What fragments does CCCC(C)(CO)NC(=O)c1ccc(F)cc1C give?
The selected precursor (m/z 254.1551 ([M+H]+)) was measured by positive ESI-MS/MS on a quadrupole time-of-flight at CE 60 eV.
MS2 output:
83.0295 Th / 40.2
89.0394 Th / 3.9
91.0553 Th / 2.3
95.0299 Th / 5.9 = C6H4F+
109.0455 Th / 100.0 = C7H6F+
111.0609 Th / 2.2 = C7H8F+
137.0410 Th / 12.5 = C8H6FO+
CCS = 158.4
